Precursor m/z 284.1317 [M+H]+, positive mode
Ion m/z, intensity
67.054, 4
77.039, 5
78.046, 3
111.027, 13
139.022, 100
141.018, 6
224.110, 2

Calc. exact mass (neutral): 283.1242. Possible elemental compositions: C14H21NO3S (+0.7 ppm), C14H19ClFN3 (-2.6 ppm), C7H18FN7O2S (+6.2 ppm), C12H20F3NOS (+9.4 ppm); 21 CHNOPSFCl formulas within 10 ppm. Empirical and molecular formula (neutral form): C14H21NO3S. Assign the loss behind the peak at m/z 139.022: C7H15NO2. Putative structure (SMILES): COC(=O)C(NC(=O)c1cc(C)sc1C)C(C)(C)C. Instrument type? Bruker timsTOF Pro 2. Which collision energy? 20/40/60 eV combined. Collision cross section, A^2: 164.9.
